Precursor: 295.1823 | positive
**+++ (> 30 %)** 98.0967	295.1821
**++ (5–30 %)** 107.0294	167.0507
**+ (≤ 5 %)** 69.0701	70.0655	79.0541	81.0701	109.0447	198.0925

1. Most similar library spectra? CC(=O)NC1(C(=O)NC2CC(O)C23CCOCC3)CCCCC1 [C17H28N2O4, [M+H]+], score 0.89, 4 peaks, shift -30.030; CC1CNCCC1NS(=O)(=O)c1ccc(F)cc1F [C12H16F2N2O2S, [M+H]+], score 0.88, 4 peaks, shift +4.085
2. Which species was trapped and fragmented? [M+H]+
3. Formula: C16H23FN2O2
4. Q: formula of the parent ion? C16H24FN2O2+
5. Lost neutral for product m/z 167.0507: C7H16N2
6. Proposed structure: COCc1ccc(C(=O)N(C)C2CCCNCC2)cc1F
7. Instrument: Bruker timsTOF Pro 2
8. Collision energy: stepped 20/40/60 eV
9. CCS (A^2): 174.8
